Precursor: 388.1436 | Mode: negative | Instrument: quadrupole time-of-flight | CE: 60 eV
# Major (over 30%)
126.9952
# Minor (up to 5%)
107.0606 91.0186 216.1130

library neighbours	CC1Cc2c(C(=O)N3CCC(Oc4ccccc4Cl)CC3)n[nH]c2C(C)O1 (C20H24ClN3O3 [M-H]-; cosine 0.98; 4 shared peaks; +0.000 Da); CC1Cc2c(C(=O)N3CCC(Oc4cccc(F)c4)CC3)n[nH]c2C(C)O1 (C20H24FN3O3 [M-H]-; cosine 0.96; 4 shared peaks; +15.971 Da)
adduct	[M-H]-
formula	C20H24ClN3O3
fragments	126.9952 C6H4ClO-, 107.0606 C6H7N2-
rdbe	10
smiles	CC1Cc2c(C(=O)N3CCC(Oc4ccc(Cl)cc4)CC3)n[nH]c2C(C)O1
